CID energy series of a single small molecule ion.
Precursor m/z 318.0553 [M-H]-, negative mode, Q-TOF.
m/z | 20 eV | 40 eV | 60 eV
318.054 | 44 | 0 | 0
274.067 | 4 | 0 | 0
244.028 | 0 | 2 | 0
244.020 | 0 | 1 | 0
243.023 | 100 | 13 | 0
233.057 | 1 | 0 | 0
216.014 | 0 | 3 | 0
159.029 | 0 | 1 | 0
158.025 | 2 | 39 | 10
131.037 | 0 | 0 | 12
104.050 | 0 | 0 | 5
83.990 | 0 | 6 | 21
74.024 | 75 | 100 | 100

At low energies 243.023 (C12H7N2O2S-) dominates the spectrum; 74.024 (C2H4NO2-) does so at high energies.
FRAGMENTS: 243.023 C12H7N2O2S-; 158.025 C9H4NO2-; 83.990 C3H2NS-; 74.024 C2H4NO2-
FORMULA: C14H13N3O4S
SMILES: O=C(O)CNC(=O)Cc1ccc(NC(=O)c2cscn2)cc1
